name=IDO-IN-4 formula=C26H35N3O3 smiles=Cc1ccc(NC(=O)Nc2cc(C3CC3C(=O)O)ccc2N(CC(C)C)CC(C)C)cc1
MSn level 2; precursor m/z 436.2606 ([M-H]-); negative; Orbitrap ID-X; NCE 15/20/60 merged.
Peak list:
{41.998, 89} [CNO-];{146.085, 21};{203.155, 29} [C13H19N2-];{227.118, 85} [C14H15N2O-];{303.207, 157} [C18H27N2O2-];{329.186, 999} [C19H25N2O3-];{436.259, 118} [C26H34N3O3-]
